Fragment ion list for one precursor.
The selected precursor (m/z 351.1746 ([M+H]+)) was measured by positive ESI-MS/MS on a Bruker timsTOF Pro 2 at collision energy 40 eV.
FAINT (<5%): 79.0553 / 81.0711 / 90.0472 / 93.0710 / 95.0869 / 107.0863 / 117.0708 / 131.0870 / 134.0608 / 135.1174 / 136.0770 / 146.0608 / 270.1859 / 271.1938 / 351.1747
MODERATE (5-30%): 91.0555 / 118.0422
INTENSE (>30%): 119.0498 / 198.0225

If [M+H]+ is correct, the neutral compound is 351.1746 - 1.0073 = 350.1673 Da.
At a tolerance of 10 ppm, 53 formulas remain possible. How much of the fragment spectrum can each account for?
C18H24ClFN4 -0.1 ppm, 100%
C16H20F2N6O +1.9 ppm, 97%
C18H26N2O3S +2.6 ppm, 100%
C16H23FN6S -4.5 ppm, 71%
C19H19FN6 +5.1 ppm, 97%
Fragment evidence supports C18H26N2O3S and C18H24ClFN4 equally; accepted formula C18H26N2O3S at +2.6 ppm with RDBE 7.
Proposed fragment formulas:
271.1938 C18H25NO+, loss of H2NO2S
198.0225 C8H8NO3S+, loss of C10H19N
134.0608 C8H8NO+, loss of C10H19NO2S
119.0498 C8H7O+, loss of C10H20N2O2S
118.0422 C8H6O+, loss of C10H21N2O2S
91.0555 C7H7+, loss of C11H20N2O3S; benzyl/tropylium
Putative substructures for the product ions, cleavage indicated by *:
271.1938 *Cc1cccc(C(=O)N2CCCC2C2CCCCC2)c1
198.0225 *C(=O)c1cccc(CS(N)(=O)=O)c1
119.0498 *Cc1cccc(C(*)=O)c1
118.0422 *Cc1cccc(C(*)=O)c1
Result: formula C18H26N2O3S, SMILES NS(=O)(=O)Cc1cccc(C(=O)N2CCCC2C2CCCCC2)c1
